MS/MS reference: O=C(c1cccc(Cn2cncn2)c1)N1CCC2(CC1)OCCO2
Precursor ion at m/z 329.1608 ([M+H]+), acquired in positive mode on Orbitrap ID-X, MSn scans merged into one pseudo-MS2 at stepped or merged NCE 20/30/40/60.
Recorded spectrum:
  65.038,43 = C5H5+
  79.054,34 = C6H7+
  83.049,45 = C5H7O+
  89.038,65 = C7H5+
  91.054,67 = C7H7+
  106.065,38 = C7H8N+
  134.060,100 = C8H8NO+
  186.066,37 = C10H8N3O+
